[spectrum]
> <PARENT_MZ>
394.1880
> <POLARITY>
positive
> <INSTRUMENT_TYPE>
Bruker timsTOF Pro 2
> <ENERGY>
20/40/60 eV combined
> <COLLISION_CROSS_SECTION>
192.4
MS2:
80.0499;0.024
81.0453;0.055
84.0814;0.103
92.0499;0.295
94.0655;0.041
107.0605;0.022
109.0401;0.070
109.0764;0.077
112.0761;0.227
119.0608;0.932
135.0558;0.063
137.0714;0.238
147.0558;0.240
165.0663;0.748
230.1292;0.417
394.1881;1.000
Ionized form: [M+H]+
Candidate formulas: C12H25FN9O3P (+1.3 ppm), C21H23N5O3 (+1.6 ppm), C14H31F3N3O2PS (-4.9 ppm), C17H29ClFN3O4 (-5.9 ppm), C15H28FN5O4S (-9.9 ppm); 83 CHNOPSFCl formulas within 10 ppm
Neutral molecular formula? C21H23N5O3
Parent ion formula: C21H24N5O3+
SMILES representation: O=C(c1c[nH]nc1C1CCOC1)N1CCC(c2nc(-c3ccccc3)no2)CC1
